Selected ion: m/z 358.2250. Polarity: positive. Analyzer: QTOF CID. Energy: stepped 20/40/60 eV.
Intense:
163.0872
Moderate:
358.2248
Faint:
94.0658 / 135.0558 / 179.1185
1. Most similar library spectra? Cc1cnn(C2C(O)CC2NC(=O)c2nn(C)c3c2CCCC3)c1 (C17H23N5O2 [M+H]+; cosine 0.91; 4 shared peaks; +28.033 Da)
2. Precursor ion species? [M+H]+
3. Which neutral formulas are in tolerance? C11H29ClFN9O (+2.7 ppm), C19H27N5O2 (+3.5 ppm), C11H32ClN9S (-3.5 ppm), C15H32FNO7 (+4.0 ppm), C11H26F3N9O (-9.8 ppm); 28 CHNOPSFCl formulas within 10 ppm
4. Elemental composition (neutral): C19H27N5O2
5. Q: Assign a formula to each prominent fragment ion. 179.1185 C10H15N2O+; 163.0872 C9H11N2O+
6. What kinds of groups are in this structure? amide, piperidine, pyrazole
7. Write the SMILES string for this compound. CCc1nnc(C2CCCN(C(=O)c3nn(C)c4c3CCCC4)C2C)o1
